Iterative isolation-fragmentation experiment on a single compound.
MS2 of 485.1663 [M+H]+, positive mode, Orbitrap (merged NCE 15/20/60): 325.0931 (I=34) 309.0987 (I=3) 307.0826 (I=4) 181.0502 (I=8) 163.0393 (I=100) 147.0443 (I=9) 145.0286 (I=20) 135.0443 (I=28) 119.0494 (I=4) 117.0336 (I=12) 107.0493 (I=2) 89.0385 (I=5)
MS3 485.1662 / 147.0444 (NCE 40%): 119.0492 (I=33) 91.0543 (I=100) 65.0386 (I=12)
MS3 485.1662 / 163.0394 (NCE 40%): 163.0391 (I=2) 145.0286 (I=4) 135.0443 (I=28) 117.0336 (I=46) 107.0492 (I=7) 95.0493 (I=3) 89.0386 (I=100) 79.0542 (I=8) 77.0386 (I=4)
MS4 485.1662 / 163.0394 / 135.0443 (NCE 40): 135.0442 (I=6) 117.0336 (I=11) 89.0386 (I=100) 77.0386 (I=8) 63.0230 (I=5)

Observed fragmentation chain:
C22H29O12+, minus C13H22O10 gives C9H7O2+
C22H29O12+, minus C13H22O9 gives C9H7O3+, minus CO gives C8H7O2+
formula: C22H28O12
smiles: CC(COC1OC(COC(=O)C=Cc2ccc(O)c(O)c2)C(O)C(O)C1O)C1(O)COC(=O)C1
